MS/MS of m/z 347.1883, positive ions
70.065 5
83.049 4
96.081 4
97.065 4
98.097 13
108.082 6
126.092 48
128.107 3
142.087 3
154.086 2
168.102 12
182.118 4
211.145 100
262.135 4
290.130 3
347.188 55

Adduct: [M+H]+
Neutral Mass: 346.1805
Formula: C18H23FN4O2
Rdbe: 9
Groups: amide, alcohol, tertiary amine, benzene ring, piperidine, imidazole, aryl fluoride
Smiles: O=C(NC1CC1)C(O)C1CCN(Cc2nc3c(F)cccc3[nH]2)CC1
Instrument: Bruker timsTOF Pro 2
Collision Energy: stepped 20/40/60 eV
Ccs: 181.0
